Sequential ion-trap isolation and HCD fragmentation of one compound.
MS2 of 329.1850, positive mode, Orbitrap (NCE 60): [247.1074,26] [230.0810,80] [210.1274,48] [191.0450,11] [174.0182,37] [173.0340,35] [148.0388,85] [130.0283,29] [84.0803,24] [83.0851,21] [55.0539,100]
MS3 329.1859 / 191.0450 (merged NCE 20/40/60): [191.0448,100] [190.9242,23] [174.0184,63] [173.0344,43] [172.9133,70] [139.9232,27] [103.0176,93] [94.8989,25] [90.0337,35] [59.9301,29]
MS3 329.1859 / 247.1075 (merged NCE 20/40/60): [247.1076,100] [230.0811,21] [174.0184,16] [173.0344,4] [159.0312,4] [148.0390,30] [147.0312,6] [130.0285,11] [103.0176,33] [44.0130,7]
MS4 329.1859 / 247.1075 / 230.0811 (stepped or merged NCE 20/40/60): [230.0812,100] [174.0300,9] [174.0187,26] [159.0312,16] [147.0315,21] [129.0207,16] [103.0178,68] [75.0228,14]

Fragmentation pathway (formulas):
C19H25N2O3+, minus C10H18 gives C9H7N2O3+
C19H25N2O3+, minus C6H10 gives C13H15N2O3+, minus H3N gives C13H12NO3+
Adduct: [M+H]+
Formula: C19H24N2O3
Smiles: CC(C)CN1C(=O)c2ccc(C(=O)NC3CCCCC3)cc2C1=O
Name: N-Cyclohexyl-2-isobutyl-1,3-dioxo-5-isoindolinecarboxamide
